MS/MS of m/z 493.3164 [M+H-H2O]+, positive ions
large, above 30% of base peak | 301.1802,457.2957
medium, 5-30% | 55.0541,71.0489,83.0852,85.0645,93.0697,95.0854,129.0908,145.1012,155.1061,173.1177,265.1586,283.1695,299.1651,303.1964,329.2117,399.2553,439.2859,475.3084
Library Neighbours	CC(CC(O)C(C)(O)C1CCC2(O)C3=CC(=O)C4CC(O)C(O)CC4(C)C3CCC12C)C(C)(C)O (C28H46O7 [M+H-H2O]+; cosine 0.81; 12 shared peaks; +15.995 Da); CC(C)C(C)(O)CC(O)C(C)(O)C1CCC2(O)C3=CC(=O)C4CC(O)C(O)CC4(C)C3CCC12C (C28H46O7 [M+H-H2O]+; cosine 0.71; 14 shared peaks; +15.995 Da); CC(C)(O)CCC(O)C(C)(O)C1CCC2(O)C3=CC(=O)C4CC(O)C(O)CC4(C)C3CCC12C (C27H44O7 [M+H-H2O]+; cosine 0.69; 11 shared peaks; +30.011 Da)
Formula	C28H46O8
Fragments	457.2957 C28H41O5+, 301.1802 C19H25O3+, 283.1695 C19H23O2+, 129.0908 C7H13O2+, 85.0645 C5H9O+, 83.0852 C6H11+, 71.0489 C4H7O+, 55.0541 C4H7+
Smiles	C1(O)CC2C(=O)C=C3C(CCC4(C)C(C(C)(O)C(O)CC(C)C(C)(O)CO)CCC34O)C2(C)CC1O
Instrument	Orbitrap ID-X, MSn scans merged into one pseudo-MS2
Collision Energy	merged NCE 20/30/40/60
